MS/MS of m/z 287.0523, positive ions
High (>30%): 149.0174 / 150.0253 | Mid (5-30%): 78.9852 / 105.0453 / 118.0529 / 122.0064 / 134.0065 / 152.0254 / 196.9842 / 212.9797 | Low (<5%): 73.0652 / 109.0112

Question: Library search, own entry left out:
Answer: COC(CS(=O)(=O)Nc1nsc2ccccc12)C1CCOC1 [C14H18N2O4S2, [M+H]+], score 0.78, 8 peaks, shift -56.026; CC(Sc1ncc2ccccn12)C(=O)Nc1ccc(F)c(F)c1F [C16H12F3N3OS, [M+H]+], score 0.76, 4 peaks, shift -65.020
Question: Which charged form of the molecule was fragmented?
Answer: [M+H]+
Question: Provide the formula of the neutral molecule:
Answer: C11H14N2O3S2
Question: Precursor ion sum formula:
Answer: C11H15N2O3S2+
Question: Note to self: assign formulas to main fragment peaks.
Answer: 212.9797 C7H5N2O2S2+, 196.9842 C7H5N2OS2+, 150.0253 C7H6N2S+, 149.0174 C7H5N2S+, 134.0065 C7H4NS+, 78.9852 CH3O2S+
Question: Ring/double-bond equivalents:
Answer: 6
Question: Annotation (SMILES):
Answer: c1cccc2c(NS(=O)(=O)CC(C)OC)nsc12
Question: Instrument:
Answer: Bruker timsTOF Pro 2
Question: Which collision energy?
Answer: 40 eV
Question: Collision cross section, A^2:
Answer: 157.7
